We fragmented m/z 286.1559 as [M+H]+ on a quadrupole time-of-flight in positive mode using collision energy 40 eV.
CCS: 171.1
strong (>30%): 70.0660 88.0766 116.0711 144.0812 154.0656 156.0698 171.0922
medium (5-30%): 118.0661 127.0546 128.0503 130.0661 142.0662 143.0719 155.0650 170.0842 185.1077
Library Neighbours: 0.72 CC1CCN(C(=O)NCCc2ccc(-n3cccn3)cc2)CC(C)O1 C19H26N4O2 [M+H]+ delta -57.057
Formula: C16H19N3O2
Precursor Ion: C16H20N3O2+
Smiles: c1ccccc1-n1ncc2c1CCN(C(CC)C(=O)O)C2
